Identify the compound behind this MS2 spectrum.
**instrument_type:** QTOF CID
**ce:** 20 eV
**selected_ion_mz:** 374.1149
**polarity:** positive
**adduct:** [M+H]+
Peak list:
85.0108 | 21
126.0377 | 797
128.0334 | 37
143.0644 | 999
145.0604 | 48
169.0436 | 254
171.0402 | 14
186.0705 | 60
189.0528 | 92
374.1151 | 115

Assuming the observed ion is [M+H]+, M is 374.1149 - 1.0073 = 373.1076 Da.
Mass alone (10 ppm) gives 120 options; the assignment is C16H18F3N3O2S, error +1.2 ppm, RDBE 8.
Which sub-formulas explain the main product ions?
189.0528 C9H8F3O+, loss of C7H11N3OS
126.0377 C6H8NS+, loss of C10H11F3N2O2
So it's Cc1nc(CNC(=O)NC(C)c2ccc(OC(F)(F)F)cc2)c(C)s1, which fits C16H18F3N3O2S.
